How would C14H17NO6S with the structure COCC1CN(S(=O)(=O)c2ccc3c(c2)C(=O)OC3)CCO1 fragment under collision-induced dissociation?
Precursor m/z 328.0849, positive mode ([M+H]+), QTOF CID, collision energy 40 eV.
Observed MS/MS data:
[(89.039, 19.3) (98.061, 12.7) (99.068, 3.3) (100.076, 4.3) (133.029, 100.0) (151.039, 4.0) (161.035, 25.8) (196.990, 19.2) (240.034, 3.3)]
